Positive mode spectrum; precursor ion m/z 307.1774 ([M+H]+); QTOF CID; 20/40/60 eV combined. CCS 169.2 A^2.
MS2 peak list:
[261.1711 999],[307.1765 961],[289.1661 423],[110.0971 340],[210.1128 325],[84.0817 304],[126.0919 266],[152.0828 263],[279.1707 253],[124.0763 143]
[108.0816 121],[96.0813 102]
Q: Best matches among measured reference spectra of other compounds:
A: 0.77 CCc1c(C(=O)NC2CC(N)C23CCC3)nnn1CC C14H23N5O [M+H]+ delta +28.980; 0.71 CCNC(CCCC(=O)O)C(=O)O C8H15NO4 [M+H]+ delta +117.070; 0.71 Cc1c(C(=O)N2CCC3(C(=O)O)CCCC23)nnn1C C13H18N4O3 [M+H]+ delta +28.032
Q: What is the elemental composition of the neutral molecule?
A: C15H22N4O3
Q: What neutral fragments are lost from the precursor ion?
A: H2O (water) to 289.1661, CH2O2 (formic acid (or H2O + CO)) to 261.1711
Q: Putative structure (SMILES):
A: CCc1c(C(=O)N2CCC3(C(=O)O)CCCC23)nnn1CC
